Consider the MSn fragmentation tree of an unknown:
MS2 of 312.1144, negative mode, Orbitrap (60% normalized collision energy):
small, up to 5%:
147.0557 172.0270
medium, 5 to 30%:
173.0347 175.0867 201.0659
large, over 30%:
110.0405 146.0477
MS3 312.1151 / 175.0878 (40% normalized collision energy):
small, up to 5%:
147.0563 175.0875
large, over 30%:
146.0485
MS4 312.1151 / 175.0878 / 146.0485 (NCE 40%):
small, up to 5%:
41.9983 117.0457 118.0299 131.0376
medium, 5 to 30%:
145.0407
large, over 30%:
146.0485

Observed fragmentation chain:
C17H15FN3O2-, minus C7H4FNO gives C10H11N2O-, minus C2H5 gives C8H6N2O-
Adduct: [M-H]-
Formula: C17H16FN3O2
Smiles: CCN1C(=O)Cc2cc(NC(=O)Nc3ccc(F)cc3)ccc21
